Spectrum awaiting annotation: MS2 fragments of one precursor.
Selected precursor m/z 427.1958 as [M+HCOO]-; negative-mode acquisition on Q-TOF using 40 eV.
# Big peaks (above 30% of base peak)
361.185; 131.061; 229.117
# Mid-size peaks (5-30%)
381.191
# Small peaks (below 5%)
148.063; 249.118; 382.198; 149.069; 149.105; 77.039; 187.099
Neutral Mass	382.1980
Precursor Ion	C20H26F3N4O3-
Fragments	381.191 C19H24F3N4O-, 361.185 C19H23F2N4O-, 131.061 C8H7N2-
Neutral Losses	CH2O2 (formic acid from the adduct) to 381.191
Formula	C19H25F3N4O
Rdbe	8
Groups	amide, tertiary amine, benzene ring, piperidine, imidazole, trifluoromethyl
Smiles	Cn1c(C(C)(C)NC(=O)C2CCCN(CC(F)(F)F)C2)nc2ccccc21
Name	N-[2-(1-methyl-1H-1,3-benzodiazol-2-yl)propan-2-yl]-1-(2,2,2-trifluoroethyl)piperidine-3-carboxamide
